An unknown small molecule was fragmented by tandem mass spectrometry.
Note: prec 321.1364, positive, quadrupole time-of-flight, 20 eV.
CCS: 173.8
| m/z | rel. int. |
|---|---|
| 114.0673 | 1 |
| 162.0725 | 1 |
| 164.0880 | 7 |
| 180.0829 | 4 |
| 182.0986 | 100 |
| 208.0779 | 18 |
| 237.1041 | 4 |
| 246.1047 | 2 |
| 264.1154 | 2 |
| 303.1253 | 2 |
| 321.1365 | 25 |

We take [M+H]+, so the intact neutral weighs 321.1364 - 1.0073 = 320.1291 Da.
Accurate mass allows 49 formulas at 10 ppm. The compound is C15H17FN4O3 (+2.0 ppm, 9 rings plus double bonds).
Interpreting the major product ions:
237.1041 C12H14FN2O2+, loss of C3H4N2O
208.0779 C11H11FNO2+, loss of C4H7N3O
182.0986 C10H13FNO+, loss of C5H5N3O2
180.0829 C10H11FNO+, loss of C5H7N3O2
164.0880 C10H11FN+, loss of C5H7N3O3
The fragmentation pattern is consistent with Cc1nonc1CNC(=O)N1CCOC(c2ccccc2F)C1, formula C15H17FN4O3.
